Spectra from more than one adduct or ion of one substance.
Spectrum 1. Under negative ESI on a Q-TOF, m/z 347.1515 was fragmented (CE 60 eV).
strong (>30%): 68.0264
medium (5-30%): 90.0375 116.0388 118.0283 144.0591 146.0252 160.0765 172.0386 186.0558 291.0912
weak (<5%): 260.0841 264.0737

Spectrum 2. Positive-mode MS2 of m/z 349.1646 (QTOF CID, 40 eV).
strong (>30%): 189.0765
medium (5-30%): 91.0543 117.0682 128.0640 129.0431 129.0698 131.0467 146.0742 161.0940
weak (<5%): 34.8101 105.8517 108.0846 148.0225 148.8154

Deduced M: 348.1588 from 347.1515 as [M-H]-; 348.1573 from 349.1646 as [M+H]+.
formula	C20H20N4O2
fragments	from the [M-H]- precursor, 291.0912 C16H11N4O2-, 186.0558 C11H8NO2-, 160.0765 C10H10NO-, 118.0283 C7H4NO-, 68.0264 C2H2N3-
smiles	COc1ccc(C(NC(=O)c2cccc(-n3cncn3)c2)C2CC2)cc1
name	N-[cyclopropyl(4-methoxyphenyl)methyl]-3-(1H-1,2,4-triazol-1-yl)benzamide
